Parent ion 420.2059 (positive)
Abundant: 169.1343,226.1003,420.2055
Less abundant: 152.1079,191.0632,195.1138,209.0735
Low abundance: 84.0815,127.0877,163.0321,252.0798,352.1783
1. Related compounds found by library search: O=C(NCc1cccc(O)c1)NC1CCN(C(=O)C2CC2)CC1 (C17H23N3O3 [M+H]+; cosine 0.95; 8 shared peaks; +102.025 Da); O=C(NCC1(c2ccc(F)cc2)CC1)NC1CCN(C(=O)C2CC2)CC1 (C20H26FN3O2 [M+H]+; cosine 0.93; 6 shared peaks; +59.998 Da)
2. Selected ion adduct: [M+H]+
3. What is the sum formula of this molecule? C22H30ClN3O3
4. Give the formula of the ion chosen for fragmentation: C22H31ClN3O3+
5. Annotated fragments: 226.1003 C12H17ClNO+, 209.0735 C12H14ClO+, 191.0632 C12H12Cl+, 169.1343 C9H17N2O+, 163.0321 C10H8Cl+, 152.1079 C9H14NO+
6. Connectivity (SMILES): C1(CNC(=O)NC2CCN(C(=O)C3CC3)CC2)(c2ccc(Cl)cc2)CCOCC1
7. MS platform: Bruker timsTOF Pro 2
8. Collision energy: 20 eV
9. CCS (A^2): 196.0
